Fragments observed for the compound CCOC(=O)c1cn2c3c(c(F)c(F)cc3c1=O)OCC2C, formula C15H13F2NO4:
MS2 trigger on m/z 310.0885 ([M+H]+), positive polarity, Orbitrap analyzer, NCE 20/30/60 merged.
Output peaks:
282.0570 999
310.0882 314
242.0254 226
264.0463 140
241.0178 52
196.0200 49
41.0384 43
224.0151 43
